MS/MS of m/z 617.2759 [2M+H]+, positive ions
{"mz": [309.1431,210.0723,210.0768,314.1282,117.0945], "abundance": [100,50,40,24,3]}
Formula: C13H19F3N2O3
Precursor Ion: C26H39F6N4O6+
Rdbe: 4
Smiles: O=C(NC1C2COCC21)N1CCCC(O)(C(F)(F)F)CC1
Instrument: Bruker timsTOF Pro 2
Collision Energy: 40 eV
Ccs: 224.0
